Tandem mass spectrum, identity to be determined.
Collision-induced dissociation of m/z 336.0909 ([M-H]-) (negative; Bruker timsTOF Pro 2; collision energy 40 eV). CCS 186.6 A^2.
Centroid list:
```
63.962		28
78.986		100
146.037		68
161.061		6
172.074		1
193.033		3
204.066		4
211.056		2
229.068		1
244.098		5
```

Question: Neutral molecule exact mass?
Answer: 337.0984
Question: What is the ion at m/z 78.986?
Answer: CH3O2S-
Question: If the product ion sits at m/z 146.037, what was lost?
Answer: C7H12NO3S
Question: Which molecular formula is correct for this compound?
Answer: C16H19NO5S
Question: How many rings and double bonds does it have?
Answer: 8
Question: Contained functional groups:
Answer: amide, methoxy, benzene ring, furan
Question: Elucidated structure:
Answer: COc1ccc2oc(C)c(C(=O)NC3(C)CCS(=O)(=O)C3)c2c1
